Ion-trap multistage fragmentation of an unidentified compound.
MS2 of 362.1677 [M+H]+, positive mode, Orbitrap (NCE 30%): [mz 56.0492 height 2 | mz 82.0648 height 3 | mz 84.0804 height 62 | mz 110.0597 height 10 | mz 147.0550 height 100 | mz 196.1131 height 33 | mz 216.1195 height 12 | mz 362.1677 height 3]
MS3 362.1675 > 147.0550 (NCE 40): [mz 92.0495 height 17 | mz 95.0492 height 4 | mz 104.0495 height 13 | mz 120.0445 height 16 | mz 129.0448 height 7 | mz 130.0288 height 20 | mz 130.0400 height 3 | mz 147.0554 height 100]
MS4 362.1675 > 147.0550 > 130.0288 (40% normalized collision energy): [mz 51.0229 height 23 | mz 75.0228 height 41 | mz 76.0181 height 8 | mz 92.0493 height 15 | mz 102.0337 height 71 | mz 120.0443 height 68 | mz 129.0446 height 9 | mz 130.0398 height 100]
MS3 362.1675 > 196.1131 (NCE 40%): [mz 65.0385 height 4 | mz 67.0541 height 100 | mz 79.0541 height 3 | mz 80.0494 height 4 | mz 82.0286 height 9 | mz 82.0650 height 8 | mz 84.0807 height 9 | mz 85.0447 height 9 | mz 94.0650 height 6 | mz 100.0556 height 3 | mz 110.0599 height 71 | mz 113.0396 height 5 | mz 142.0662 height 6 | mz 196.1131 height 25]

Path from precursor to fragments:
C19H22F2N3O2+ -(C11H15F2NO)-> C8H7N2O+ -(H3N)-> C8H4NO+
C19H22F2N3O2+ -(C8H7FN2O)-> C11H15FNO+
Neutral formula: C19H21F2N3O2
Proposed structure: O=C(CC1CC(F)(F)C1)N1CCC(n2cnc3ccccc3c2=O)CC1
